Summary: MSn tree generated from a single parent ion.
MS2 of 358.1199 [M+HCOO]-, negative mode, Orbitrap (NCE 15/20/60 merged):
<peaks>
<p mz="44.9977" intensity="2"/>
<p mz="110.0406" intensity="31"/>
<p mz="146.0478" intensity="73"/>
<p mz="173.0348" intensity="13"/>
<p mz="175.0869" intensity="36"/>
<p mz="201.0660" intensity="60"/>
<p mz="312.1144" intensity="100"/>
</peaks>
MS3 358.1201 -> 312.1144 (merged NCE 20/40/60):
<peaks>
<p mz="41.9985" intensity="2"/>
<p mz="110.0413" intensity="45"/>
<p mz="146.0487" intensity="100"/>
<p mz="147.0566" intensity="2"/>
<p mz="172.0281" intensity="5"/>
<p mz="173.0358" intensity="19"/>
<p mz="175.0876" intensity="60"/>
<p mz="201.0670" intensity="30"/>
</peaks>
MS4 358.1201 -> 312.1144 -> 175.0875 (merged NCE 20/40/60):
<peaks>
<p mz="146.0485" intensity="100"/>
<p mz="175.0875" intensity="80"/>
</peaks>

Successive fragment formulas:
C18H17FN3O4- -(CH2O2)-> C17H15FN3O2- -(C7H4FNO)-> C10H11N2O-
Formula	C17H16FN3O2
Smiles	CCN1C(=O)Cc2cc(NC(=O)Nc3ccc(F)cc3)ccc21
